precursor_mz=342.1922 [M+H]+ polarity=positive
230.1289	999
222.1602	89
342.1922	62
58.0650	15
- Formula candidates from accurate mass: C18H23N5O2 (-0.7 ppm), C9H25FN9O2P (-1.1 ppm), C13H24ClN9 (+1.8 ppm), C15H29F2NO3S (+3.8 ppm); 15 CHNOPSFCl formulas within 5 ppm
- Neutral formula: C18H23N5O2
- Which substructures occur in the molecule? tertiary amine; nitrile; pyridine; piperidine
- Output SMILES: CC(C)c1noc(CN2CCCC(COc3cc(C#N)ccn3)C2)n1
- Instrument: Orbitrap ID-X
- Collision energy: NCE 20%
